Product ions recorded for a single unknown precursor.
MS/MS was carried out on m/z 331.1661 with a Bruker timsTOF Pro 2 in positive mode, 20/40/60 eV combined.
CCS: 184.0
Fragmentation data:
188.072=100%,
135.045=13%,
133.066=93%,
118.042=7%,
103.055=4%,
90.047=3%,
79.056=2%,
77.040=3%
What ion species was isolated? [M+H]+. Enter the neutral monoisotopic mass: 330.1580. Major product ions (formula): 188.072 C11H10NO2+; 77.040 C6H5+. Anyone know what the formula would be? C18H22N2O4. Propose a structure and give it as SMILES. COC(=O)C1(NCc2ncc(-c3ccc(OC)cc3)o2)CCCC1.
